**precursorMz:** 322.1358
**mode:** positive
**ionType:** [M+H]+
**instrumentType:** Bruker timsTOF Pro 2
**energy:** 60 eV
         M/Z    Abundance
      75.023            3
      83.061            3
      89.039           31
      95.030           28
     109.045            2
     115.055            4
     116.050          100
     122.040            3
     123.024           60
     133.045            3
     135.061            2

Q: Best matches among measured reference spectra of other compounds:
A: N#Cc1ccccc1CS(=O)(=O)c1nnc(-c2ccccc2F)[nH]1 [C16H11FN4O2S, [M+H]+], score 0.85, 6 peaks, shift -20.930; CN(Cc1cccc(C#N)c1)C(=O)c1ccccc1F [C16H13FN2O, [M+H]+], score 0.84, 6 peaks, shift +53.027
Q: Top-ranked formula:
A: C19H16FN3O
Q: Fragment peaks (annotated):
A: 116.050 C8H6N+, 95.030 C6H4F+, 89.039 C7H5+
Q: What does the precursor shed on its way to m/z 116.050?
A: C11H11FN2O
Q: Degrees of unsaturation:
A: 13
Q: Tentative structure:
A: N#Cc1ccc(CNCCc2coc(-c3ccc(F)cc3)n2)cc1
